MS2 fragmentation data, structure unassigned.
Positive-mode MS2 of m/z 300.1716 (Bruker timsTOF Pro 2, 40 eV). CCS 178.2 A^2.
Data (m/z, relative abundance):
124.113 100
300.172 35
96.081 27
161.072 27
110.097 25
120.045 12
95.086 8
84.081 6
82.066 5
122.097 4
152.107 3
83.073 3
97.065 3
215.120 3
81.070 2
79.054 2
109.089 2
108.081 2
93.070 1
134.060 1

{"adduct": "[M+H]+", "neutral_mass": "299.1634", "formula": "C17H21N3O2", "rdbe": "9", "smiles": "COc1ccccc1-c1noc(C23CCCN(CCC2)C3)n1"}
